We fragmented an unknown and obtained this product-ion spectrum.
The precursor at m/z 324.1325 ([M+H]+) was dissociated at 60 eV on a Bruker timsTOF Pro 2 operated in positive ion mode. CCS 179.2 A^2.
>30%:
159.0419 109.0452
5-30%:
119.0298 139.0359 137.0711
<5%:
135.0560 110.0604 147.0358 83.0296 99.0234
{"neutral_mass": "323.1245", "precursor_ion": "C16H17F3N3O+", "fragments": "159.0419 C8H6F3+; 139.0359 C8H5F2+; 137.0711 C7H9N2O+; 135.0560 C7H7N2O+; 109.0452 C7H6F+", "formula": "C16H16F3N3O", "rdbe": "9", "groups": "secondary amine, benzene ring, pyrimidine, trifluoromethyl", "smiles": "O=c1c2c(ncn1Cc1cccc(C(F)(F)F)c1)CCNCC2"}
